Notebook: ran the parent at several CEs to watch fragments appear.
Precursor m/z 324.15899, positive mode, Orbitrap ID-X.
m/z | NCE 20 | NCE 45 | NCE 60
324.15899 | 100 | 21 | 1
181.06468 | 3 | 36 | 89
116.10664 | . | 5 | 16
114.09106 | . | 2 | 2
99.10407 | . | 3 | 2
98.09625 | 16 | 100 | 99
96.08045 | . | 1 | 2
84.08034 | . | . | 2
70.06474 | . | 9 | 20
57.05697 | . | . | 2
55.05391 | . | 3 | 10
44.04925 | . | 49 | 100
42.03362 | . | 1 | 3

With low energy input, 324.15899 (C20H22NO3+) is the prominent product ion; with high energy input, 44.04925 (C2H6N+) is.
adduct	[M+H]+
formula	C20H21NO3
smiles	CN1CCC(OC(=O)C2c3ccccc3Oc3ccccc32)CC1
